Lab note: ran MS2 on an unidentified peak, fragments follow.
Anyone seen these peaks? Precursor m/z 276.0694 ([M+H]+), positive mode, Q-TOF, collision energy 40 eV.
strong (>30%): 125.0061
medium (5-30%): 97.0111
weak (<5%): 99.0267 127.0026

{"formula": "C14H13NO3S", "groups": "carboxylic acid; amide; benzene ring; thiophene", "smiles": "Cc1ccc(C(=O)Nc2ccc(C(=O)O)c(C)c2)s1"}
